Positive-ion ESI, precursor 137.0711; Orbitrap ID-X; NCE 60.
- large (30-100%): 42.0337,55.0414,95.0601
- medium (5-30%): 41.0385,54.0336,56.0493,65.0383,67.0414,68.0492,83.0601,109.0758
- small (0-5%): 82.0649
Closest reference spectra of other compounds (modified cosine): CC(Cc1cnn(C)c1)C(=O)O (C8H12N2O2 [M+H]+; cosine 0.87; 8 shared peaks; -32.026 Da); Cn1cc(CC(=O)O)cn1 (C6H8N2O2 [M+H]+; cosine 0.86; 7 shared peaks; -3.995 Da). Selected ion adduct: [M+H-H2O]+. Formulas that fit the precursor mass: C7H10N2O2 (+1.0 ppm). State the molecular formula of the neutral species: C7H10N2O2. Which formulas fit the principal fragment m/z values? 109.0758 C6H9N2+, 95.0601 C5H7N2+, 83.0601 C4H7N2+, 41.0385 C3H5+. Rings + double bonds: 4. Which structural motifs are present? carboxylic acid, pyrazole. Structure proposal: Cn1ccc(CCC(=O)O)n1.
